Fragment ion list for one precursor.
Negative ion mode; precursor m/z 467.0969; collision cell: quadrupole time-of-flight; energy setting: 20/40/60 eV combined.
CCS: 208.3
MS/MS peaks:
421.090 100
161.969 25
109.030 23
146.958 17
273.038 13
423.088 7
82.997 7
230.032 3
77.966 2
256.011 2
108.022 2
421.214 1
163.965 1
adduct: [M+HCOO]-
neutral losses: CH2O2 (formic acid from the adduct) to 421.090
formula: C19H22N2O5S2
name: N-[(2,3-dihydro-1,4-benzodioxin-2-yl)methyl]-1-(thiophene-2-sulfonyl)piperidine-4-carboxamide
smiles: O=C(NCC1COc2ccccc2O1)C1CCN(S(=O)(=O)c2cccs2)CC1
